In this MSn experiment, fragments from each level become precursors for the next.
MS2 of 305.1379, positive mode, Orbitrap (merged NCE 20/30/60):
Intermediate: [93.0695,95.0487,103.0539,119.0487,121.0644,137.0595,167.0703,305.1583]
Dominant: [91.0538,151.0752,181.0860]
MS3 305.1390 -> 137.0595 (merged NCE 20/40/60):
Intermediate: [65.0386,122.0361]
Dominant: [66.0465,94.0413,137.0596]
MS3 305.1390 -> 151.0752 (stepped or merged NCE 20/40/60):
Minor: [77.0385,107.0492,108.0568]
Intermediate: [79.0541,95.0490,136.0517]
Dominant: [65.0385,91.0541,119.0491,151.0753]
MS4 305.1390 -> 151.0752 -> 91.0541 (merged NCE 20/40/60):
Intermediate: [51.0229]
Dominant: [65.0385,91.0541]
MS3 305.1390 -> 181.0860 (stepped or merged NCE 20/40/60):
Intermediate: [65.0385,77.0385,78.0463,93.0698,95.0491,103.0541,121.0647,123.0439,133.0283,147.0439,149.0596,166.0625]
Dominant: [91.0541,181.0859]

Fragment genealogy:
C17H21O5+ -(C9H12O3)-> C8H9O2+
C17H21O5+ -(C8H10O3)-> C9H11O2+ -(C2H4O2)-> C7H7+
C17H21O5+ -(C7H8O2)-> C10H13O3+
- Which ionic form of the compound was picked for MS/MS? [M+H]+
- Elemental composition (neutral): C17H20O5
- Which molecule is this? Dendrophenol
- Annotated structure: COc1cc(CCc2cc(OC)c(O)c(OC)c2)ccc1O
- Top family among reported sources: Orchidaceae
